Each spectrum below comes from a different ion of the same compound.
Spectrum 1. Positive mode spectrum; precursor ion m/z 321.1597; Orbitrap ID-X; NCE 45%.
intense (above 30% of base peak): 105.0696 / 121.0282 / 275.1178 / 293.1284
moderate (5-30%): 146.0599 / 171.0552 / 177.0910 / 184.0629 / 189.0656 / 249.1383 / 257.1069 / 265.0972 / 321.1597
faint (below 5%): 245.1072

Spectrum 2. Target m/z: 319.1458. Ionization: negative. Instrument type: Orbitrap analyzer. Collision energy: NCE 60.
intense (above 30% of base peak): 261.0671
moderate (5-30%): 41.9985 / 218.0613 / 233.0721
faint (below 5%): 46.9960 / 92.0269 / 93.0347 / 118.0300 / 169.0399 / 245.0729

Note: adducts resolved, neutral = 320.1524 from 321.1597 as [M+H]+, 320.1531 from 319.1458 as [M-H]-.
{"formula": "C20H20N2O2", "fragments": "from the [M+H]+ precursor, 293.1284 C18H17N2O2+; 275.1178 C18H15N2O+; 146.0599 C9H8NO+; 121.0282 C7H5O2+; 105.0696 C8H9+", "smiles": "CC(C)COc1ccc(C(=O)Nc2cccc3ncccc23)cc1"}
